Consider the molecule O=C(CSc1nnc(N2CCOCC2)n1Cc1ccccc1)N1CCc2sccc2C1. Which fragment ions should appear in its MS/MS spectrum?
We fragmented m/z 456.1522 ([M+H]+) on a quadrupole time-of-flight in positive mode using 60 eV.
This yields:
65.039 (21)
91.054 (999)
111.027 (25)
111.056 (25)
123.027 (86)
136.022 (44)
138.037 (50)
140.082 (26)
141.036 (23)
151.045 (51)
169.030 (79)
180.048 (51)
197.050 (69)
199.066 (36)
